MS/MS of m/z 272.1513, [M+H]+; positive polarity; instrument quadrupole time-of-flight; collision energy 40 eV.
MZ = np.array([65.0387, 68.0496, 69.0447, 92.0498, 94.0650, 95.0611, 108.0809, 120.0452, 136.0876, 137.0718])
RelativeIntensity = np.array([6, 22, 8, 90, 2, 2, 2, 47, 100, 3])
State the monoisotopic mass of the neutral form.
271.1433
Empirical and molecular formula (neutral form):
C14H17N5O
Peak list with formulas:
136.0876 C7H10N3+; 120.0452 C7H6NO+; 92.0498 C6H6N+; 68.0496 C4H6N+
In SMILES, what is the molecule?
O=C(NC1CCCn2nc(C)nc21)c1cncc(C)c1
